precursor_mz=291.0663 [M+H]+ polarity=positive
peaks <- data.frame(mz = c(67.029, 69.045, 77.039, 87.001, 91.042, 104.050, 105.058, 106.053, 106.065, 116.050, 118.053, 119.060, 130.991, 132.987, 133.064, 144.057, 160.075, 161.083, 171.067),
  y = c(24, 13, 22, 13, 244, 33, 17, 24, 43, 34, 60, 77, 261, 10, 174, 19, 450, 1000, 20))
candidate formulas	C13H13F3O2S (+0.6 ppm), C11H10N6O2S (+1.5 ppm), C10H14N2O6S (+6.1 ppm), C11H12F6S (+9.1 ppm); 58 CHNOPSFCl formulas within 10 ppm
formula	C11H10N6O2S
fragments	161.083 C8H9N4+; 130.991 C3H3N2O2S+
smiles	O=S(=O)(Nc1ncn(-c2ccccc2)n1)c1c[nH]cn1
name	N-(1-phenyl-1H-1,2,4-triazol-3-yl)-1H-imidazole-4-sulfonamide
instrument	Bruker timsTOF Pro 2
collision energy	40 eV
ccs	164.3
